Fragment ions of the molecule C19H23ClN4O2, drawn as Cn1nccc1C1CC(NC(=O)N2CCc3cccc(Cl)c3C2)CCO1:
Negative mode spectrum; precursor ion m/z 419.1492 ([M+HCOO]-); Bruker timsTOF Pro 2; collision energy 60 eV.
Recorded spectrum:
> 30 %	164.0265
5–30 %	125.0177, 130.0653, 155.0619
CCS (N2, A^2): 214.5
